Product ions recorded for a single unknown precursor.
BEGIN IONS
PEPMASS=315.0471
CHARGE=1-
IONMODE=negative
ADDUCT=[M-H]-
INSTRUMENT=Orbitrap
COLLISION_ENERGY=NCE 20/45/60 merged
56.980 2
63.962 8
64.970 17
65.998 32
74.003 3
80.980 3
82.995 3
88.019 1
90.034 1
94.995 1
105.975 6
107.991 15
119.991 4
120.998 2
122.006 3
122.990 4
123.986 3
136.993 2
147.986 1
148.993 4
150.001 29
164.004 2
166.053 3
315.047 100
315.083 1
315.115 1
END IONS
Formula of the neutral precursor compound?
C12H16N2O4S2
Functional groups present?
sulfonamide, thiophene
Can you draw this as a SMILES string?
CCOCCCNS(=O)(=O)c1cc(-c2ccno2)cs1
